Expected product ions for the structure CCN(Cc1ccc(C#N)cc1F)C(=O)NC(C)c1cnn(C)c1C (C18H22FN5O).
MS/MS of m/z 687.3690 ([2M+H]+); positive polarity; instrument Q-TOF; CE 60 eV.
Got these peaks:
97.0756	328
123.0913	999
134.0382	56
166.0980	947
